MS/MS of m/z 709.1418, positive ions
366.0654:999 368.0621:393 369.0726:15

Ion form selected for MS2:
[2M+Na]+
What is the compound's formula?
C14H18ClN3O3S
Instrument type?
Bruker timsTOF Pro 2
Energy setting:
20 eV
Collision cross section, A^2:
267.6
